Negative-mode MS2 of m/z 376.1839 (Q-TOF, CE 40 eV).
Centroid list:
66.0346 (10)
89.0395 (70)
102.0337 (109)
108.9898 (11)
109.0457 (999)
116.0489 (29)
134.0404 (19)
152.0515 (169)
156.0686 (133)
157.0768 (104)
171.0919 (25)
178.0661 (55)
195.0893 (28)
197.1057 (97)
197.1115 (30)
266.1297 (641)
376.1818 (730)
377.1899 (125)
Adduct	[M-H]-
Formula	C23H24FN3O
Groups	amide, tertiary amine, nitrile, benzene ring, piperidine, pyrrolidine, aryl fluoride
Smiles	Cc1cc(F)ccc1C(=O)NC1CC2CCC(C1)N2Cc1ccc(C#N)cc1
